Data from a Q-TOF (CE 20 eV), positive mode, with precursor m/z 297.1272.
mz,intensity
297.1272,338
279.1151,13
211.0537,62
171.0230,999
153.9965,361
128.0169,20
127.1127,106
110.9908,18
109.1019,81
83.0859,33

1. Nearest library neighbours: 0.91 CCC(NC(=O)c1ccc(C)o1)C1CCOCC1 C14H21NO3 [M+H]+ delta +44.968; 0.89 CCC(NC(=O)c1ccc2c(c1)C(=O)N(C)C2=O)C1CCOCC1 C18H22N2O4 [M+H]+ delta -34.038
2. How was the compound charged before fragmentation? [M+H]+
3. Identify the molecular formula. C14H20N2O3S
4. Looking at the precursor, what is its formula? C14H21N2O3S+
5. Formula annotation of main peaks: 211.0537 C9H11N2O2S+, 153.9965 C6H4NO2S+, 127.1127 C8H15O+, 109.1019 C8H13+, 83.0859 C6H11+
6. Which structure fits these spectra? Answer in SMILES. CCC(NC(=O)c1ccc(C(N)=O)s1)C1CCOCC1
7. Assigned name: N2-[1-(oxan-4-yl)propyl]thiophene-2,5-dicarboxamide
